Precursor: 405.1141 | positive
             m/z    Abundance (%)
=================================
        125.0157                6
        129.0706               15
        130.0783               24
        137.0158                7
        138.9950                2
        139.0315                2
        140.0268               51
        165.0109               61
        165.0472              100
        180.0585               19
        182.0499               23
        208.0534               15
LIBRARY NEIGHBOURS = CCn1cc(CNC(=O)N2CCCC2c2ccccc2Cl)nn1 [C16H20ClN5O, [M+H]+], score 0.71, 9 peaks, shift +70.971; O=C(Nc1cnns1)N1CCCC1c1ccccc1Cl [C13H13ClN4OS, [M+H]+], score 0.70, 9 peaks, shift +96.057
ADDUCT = [M+H]+
FORMULA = C21H22Cl2N2O2
FRAGMENTS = 208.0534 C11H11ClNO+; 180.0585 C10H11ClN+; 165.0472 C10H10Cl+; 165.0109 C9H6ClO+; 140.0268 C7H7ClN+; 137.0158 C8H6Cl+; 130.0783 C10H10+; 129.0706 C10H9+
SMILES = CC(=O)NC(CC(=O)N1CCCC1c1ccc(Cl)cc1)c1ccc(Cl)cc1
INSTRUMENT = Bruker timsTOF Pro 2
COLLISION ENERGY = 40 eV
CCS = 197.3
